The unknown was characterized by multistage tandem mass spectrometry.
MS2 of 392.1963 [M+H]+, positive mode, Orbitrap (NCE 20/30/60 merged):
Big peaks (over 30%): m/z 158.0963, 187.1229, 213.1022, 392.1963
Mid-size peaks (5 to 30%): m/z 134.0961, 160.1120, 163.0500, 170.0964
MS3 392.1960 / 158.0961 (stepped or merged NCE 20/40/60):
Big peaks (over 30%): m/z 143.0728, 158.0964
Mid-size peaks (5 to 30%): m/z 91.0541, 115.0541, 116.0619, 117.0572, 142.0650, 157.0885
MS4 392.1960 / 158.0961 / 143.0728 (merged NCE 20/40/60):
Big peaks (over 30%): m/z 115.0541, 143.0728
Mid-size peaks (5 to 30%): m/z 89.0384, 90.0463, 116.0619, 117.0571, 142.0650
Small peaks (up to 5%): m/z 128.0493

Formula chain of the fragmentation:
C23H26N3O3+, minus C12H14N2O3 gives C11H12N+, minus CH3 gives C10H9N+
Which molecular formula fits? C23H25N3O3. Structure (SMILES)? CCOC(=O)Cc1ccc(NC(=O)N2CCc3cn(C)c4cccc(c34)C2)cc1. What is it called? ETHYL 2-(4-{[(1-METHYL-1,3,4,6-TETRAHYDRO-5H-AZEPINO[5,4,3-CD]INDOL-5-YL)CARBONYL]AMINO}PHENYL)ACETATE.
